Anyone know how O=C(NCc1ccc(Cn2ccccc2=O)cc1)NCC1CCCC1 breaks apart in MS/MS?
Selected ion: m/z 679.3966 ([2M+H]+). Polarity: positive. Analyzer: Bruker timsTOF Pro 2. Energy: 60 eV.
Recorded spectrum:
mz,intensity
83.0847,5
91.0543,3
93.0699,9
100.1128,24
120.0812,100
146.0600,3
198.0910,17
245.1652,93
